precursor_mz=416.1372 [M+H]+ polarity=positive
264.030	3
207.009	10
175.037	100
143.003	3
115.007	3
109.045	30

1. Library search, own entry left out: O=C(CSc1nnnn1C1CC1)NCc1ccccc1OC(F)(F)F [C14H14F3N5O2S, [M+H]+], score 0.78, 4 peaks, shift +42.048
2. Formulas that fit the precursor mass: C12H15F6N9O (-1.1 ppm), C17H20F3N5O2S (+2.3 ppm), C15H23ClN7O3P (+2.6 ppm), C17H23F5NO3P (-8.8 ppm), C15H21N5O9 (-9.6 ppm); 173 CHNOPSFCl formulas within 10 ppm
3. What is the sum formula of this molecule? C17H20F3N5O2S
4. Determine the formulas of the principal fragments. 175.037 C8H6F3O+; 143.003 C3H3N4OS+; 115.007 C2H3N4S+
5. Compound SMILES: O=C(CSc1nnnn1C1CCCCC1)NCc1ccccc1OC(F)(F)F
6. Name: 2-[(1-cyclohexyl-1H-1,2,3,4-tetrazol-5-yl)sulfanyl]-N-{[2-(trifluoromethoxy)phenyl]methyl}acetamide
7. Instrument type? Bruker timsTOF Pro 2
8. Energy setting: 40 eV
9. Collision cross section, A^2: 194.7
